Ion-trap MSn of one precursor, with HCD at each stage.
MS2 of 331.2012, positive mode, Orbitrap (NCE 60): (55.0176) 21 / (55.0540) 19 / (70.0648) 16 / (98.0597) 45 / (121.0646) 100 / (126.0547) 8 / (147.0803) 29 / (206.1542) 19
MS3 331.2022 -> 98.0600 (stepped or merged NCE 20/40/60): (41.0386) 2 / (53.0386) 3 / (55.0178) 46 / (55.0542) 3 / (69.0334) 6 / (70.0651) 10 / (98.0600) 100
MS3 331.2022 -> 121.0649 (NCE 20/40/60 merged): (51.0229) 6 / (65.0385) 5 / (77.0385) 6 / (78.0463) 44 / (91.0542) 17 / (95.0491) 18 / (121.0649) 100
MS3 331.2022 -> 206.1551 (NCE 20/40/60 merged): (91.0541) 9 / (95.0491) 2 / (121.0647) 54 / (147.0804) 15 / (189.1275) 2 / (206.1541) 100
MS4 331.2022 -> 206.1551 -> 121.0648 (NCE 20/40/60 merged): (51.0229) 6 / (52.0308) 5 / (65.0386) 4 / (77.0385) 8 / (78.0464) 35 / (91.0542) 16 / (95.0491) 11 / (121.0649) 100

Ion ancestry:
C19H27N2O3+ -(C14H19NO2)-> C5H8NO+
C19H27N2O3+ -(C11H18N2O2)-> C8H9O+
C19H27N2O3+ -(C6H7NO2)-> C13H20NO+ -(C5H11N)-> C8H9O+
Precursor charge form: [M+H]+. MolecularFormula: C19H26N2O3. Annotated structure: c1(CC2CCCN(C(=O)C3CCNC(=O)C3)C2)ccc(OC)cc1.
